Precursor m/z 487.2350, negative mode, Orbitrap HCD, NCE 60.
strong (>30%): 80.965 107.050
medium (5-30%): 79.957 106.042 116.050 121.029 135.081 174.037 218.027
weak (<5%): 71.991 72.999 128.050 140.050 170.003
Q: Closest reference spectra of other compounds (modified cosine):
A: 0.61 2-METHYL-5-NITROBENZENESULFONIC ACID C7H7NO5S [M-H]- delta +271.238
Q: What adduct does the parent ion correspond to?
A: [M+Cl]-
Q: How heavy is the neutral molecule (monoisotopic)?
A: 452.2675
Q: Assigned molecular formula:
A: C27H36N2O4
